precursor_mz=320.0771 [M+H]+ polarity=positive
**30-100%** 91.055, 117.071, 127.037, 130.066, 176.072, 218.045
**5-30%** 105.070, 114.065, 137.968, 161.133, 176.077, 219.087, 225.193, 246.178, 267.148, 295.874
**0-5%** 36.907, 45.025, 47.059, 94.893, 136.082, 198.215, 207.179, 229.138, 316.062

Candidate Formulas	C13H15F2NO4S (+2.6 ppm), C9H14FN7OS2 (+4.1 ppm), C10H14ClN5O5 (+4.6 ppm), C10H13F4NO6 (+6.0 ppm); 64 CHNOPSFCl formulas within 10 ppm
Formula	C13H15F2NO4S
Smiles	C1(NS(=O)(=O)c2ccc(C)c(F)c2F)CCC(C(=O)O)C1
Name	rac-(1R,3S)-3-(2,3-difluoro-4-methylbenzenesulfonamido)cyclopentane-1-carboxylic acid
Instrument	Bruker timsTOF Pro 2
Collision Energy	60 eV
Ccs	189.1
